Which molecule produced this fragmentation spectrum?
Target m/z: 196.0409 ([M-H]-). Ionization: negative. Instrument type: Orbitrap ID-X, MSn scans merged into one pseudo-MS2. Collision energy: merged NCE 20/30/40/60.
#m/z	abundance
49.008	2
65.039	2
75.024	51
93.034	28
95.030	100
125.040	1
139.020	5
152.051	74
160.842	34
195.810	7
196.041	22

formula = C9H8FNO3
name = (3-Fluoro-benzoylamino)-acetic acid
smiles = c1cc(F)cc(C(=O)NCC(=O)O)c1
